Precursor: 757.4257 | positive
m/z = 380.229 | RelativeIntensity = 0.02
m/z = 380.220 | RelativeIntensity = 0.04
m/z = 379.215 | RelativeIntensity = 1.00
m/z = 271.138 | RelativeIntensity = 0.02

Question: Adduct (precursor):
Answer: [2M+H]+
Question: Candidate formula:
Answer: C19H30N4O2S
Question: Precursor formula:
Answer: C38H61N8O4S2+
Question: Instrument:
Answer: Bruker timsTOF Pro 2
Question: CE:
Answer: 20 eV
Question: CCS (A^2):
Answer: 272.7
